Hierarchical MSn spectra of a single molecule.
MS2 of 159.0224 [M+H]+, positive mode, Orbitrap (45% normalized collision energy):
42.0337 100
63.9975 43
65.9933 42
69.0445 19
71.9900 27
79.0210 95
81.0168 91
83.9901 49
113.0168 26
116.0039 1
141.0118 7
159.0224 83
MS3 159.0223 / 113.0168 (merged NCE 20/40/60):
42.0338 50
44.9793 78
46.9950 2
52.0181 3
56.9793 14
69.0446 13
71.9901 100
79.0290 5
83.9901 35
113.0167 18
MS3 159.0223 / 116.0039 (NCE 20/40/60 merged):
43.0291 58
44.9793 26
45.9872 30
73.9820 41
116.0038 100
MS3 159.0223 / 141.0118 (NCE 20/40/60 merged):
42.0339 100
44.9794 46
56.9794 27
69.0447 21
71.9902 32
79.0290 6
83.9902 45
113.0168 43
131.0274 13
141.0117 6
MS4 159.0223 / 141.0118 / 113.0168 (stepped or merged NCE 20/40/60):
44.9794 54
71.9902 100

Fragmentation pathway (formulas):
C5H7N2O2S+, minus CH2O2 gives C4H5N2S+
C5H7N2O2S+, minus C2H3O gives C3H4N2OS+
C5H7N2O2S+, minus H2O gives C5H5N2OS+, minus CO gives C4H5N2S+
FORMULA	C5H6N2O2S
SMILES	CNc1nc(C(=O)O)cs1
